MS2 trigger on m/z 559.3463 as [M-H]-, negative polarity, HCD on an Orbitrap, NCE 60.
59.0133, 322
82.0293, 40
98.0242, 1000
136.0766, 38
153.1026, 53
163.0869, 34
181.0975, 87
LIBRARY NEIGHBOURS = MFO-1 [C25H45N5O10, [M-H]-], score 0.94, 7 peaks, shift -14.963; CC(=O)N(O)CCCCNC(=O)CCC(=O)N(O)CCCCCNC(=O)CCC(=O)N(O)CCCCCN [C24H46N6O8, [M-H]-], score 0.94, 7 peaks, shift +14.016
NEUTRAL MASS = 560.3534
CANDIDATE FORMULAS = C25H48N6O8 (+0.4 ppm), C31H54F2O2S2 (+0.4 ppm), C31H49ClF4N2 (+2.7 ppm), C35H54Cl2O (-2.8 ppm); 93 CHNOPSFCl formulas within 5 ppm
FORMULA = C25H48N6O8
FRAGMENTS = 181.0975 C9H13N2O2-, 153.1026 C8H13N2O-, 98.0242 C4H4NO2-, 82.0293 C4H4NO-, 59.0133 C2H3O2-
CLASS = Carboxylic acids and derivatives / Carboxylic acid derivatives
SMILES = ON(CCCCCN)C(=O)CCC(=O)NCCCCCN(O)C(=O)CCC(=O)NCCCCCN(O)C(C)=O
NAME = deferoxamine
REPORTED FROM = Streptomyces coelicolor, Streptomyces albidoflavus, Streptomyces pilosus, Streptomyces venezuelae, among others
